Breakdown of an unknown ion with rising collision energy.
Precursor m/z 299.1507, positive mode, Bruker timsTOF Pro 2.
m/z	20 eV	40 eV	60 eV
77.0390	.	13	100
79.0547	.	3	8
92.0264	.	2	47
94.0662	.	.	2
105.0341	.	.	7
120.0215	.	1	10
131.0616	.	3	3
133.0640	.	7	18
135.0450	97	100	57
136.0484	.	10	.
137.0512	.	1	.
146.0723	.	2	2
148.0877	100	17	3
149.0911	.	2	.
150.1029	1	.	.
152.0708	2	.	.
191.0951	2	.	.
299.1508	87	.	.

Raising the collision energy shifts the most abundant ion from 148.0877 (C8H10N3+) to 77.0390 (C6H5+).
1. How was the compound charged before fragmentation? [M+H]+
2. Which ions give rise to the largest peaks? 148.0877 C8H10N3+, 135.0450 C8H7O2+, 77.0390 C6H5+
3. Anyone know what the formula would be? C16H18N4O2
4. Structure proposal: COc1ccccc1C(=O)N1CCCC1c1ccc(N)nn1
5. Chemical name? 6-[1-(2-methoxybenzoyl)pyrrolidin-2-yl]pyridazin-3-amine
